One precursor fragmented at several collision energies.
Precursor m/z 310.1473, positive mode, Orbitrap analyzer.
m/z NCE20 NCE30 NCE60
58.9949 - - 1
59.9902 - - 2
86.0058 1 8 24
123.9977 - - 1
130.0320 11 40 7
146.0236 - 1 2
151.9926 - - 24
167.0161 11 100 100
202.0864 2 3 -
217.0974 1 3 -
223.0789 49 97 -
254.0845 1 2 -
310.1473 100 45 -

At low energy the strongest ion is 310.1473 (C16H24NO3S+), but at high energy 167.0161 (C8H7O2S+) outgrows it.
Adduct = [M+H]+
Fragments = 223.0789 C12H15O2S+, 167.0161 C8H7O2S+, 130.0320 C5H8NOS+, 86.0058 C3H4NS+
Formula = C16H23NO3S
Smiles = CCCCOc1ccc(C(=S)N2CCOCC2)cc1OC
